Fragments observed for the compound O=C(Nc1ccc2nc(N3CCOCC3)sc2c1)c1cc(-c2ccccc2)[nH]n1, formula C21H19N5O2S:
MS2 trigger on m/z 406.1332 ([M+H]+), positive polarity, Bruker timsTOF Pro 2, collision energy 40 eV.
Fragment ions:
|| Mass || RA || label ||
|| 145.0766 || 144 || C9H9N2+ ||
|| 171.0561 || 195 || C10H7N2O+ ||
|| 192.0597 || 163 || C9H10N3S+ ||
|| 218.0388 || 134 || C10H8N3OS+ ||
|| 236.0861 || 697 || C11H14N3OS+ ||
|| 238.0831 || 53 ||  ||
|| 262.0649 || 347 ||  ||
|| 264.0628 || 27 ||  ||
|| 348.0912 || 42 || C18H14N5OS+ ||
|| 362.1075 || 146 || C19H16N5OS+ ||
|| 378.1272 || 35 ||  ||
|| 406.1340 || 999 || C21H20N5O2S+ ||
CCS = 209.6
